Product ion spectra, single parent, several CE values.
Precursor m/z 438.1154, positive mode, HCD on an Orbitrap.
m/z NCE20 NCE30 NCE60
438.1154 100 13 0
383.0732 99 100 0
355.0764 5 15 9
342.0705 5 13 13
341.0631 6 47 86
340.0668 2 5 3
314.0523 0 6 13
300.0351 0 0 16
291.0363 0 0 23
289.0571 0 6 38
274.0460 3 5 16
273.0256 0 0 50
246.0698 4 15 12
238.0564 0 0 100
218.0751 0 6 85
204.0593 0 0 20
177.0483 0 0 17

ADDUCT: [M+H]+
FRAGMENTS: 383.0732 C19H16ClN4OS+, 355.0764 C18H16ClN4S+, 342.0705 C19H17ClNOS+, 341.0631 C17H14ClN4S+, 314.0523 C16H13ClN3S+, 289.0571 C15H14ClN2S+, 274.0460 C15H13ClNS+, 246.0698 C12H12N3OS+
FORMULA: C22H20ClN5OS
SMILES: C#CCNC(=O)CC1N=C(c2ccc(Cl)cc2)c2c(sc(C)c2C)-n2c(C)nnc21
NAME: (+)-JQ1 PA
